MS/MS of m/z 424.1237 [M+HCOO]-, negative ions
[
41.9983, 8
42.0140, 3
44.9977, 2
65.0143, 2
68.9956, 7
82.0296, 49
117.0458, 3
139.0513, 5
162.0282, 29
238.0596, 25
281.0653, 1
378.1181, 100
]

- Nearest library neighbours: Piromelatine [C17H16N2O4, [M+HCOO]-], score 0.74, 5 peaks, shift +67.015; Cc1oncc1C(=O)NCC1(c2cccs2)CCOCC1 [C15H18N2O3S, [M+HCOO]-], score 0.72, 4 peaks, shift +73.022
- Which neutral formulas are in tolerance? C17H16F3N5O2 (-0.3 ppm), C9H18ClF4N9O (-1.1 ppm), C12H26ClNO10 (+2.6 ppm), C18H21NO8 (-3.2 ppm), C21H24Cl2FN (-3.9 ppm); 55 CHNOPSFCl formulas within 5 ppm
- Give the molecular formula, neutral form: C17H16F3N5O2
- Top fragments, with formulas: 378.1181 C17H15F3N5O2-; 162.0282 C5H3F3N3-; 82.0296 C4H4NO-
- Rings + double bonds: 11
- Propose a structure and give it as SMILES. c1c(Nc2nccc(C(F)(F)F)n2)cccc1C(=O)NCC1CNC(=O)C1
- Instrument: Orbitrap ID-X, MSn scans merged into one pseudo-MS2
- Which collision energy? NCE 15/20/40/60 merged
